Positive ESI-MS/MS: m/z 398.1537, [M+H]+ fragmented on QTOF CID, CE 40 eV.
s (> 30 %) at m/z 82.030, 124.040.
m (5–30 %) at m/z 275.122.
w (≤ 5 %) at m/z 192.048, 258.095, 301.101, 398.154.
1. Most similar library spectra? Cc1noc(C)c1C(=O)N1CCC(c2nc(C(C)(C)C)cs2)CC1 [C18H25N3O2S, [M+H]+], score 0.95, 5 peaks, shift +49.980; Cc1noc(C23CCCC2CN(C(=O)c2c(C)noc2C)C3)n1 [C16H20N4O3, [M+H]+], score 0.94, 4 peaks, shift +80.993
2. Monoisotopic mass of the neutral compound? 397.1460
3. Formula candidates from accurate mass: C21H23N3O3S (+1.0 ppm), C11H24N7O7P (-2.7 ppm), C17H23N3O8 (-5.3 ppm), C15H28NO9P (-9.4 ppm); 121 CHNOPSFCl formulas within 10 ppm
4. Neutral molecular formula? C21H23N3O3S
5. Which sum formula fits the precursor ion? C21H24N3O3S+
6. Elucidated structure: COc1ccccc1-c1csc(C2CCN(C(=O)c3c(C)noc3C)CC2)n1
7. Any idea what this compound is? 1-(3,5-dimethyl-1,2-oxazole-4-carbonyl)-4-[4-(2-methoxyphenyl)-1,3-thiazol-2-yl]piperidine
